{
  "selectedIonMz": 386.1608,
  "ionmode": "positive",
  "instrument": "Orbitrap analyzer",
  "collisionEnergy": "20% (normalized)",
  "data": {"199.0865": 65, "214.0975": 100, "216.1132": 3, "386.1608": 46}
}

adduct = [M+H]+
formula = C22H19N5O2
smiles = O=c1ccc(-c2ccccc2)nn1CCNC(=O)c1cc(-c2ccccc2)n[nH]1
